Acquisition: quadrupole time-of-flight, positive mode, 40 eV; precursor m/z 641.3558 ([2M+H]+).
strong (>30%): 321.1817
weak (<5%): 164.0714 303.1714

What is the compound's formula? C17H24N2O4. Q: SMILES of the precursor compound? CC(C)c1cc(C(=O)N2CCCCC2CCC(=O)O)cc(O)n1.
